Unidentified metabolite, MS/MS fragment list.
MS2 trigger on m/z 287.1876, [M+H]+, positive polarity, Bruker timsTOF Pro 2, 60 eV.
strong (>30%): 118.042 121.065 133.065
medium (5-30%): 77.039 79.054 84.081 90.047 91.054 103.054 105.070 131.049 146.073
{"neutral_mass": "286.1794", "formula": "C16H22N4O", "rdbe": "8", "groups": "methoxy, tertiary amine, benzene ring, piperidine", "smiles": "COc1ccc(C2CCN(CCn3cncn3)CC2)cc1"}
